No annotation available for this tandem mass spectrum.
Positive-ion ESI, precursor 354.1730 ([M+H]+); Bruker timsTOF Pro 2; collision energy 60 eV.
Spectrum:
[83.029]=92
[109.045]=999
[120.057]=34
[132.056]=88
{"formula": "C19H20FN5O", "smiles": "C1CCN(Cc2ccc(F)cc2)C1C(=O)NCc1nnc2ccccn12"}
